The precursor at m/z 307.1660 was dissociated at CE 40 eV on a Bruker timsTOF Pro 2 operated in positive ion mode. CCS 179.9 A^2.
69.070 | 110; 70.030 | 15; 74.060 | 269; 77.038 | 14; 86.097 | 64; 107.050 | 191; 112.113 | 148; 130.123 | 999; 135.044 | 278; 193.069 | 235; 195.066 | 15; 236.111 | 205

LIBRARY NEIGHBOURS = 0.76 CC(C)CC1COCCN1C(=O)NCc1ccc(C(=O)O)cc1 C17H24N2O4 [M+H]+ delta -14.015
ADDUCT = [M+H]+
FORMULA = C16H22N2O4
FRAGMENTS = 135.044 C8H7O2+; 130.123 C7H16NO+; 74.060 C3H8NO+
SMILES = CCCC1CN(C(=O)NCc2ccc(C(=O)O)cc2)CCO1
NAME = 4-{[(2-propylmorpholine-4-carbonyl)amino]methyl}benzoic acid
